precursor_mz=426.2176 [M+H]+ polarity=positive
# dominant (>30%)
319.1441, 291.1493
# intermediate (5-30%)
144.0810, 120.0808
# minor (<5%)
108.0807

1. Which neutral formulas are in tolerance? C27H27N3O2 (0.0 ppm), C17H33FN3O6P (+2.9 ppm), C15H30F2N7O3P (-3.0 ppm); 50 CHNOPSFCl formulas within 5 ppm
2. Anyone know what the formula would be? C27H27N3O2
3. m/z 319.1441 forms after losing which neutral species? C7H9N
4. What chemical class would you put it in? Amino acids, peptides, and analogues
5. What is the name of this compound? pf74
6. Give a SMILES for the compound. Cc1[nH]c2ccccc2c1CC(=O)NC(Cc1ccccc1)C(=O)N(C)c1ccccc1
7. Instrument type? Orbitrap ID-X
8. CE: NCE 15
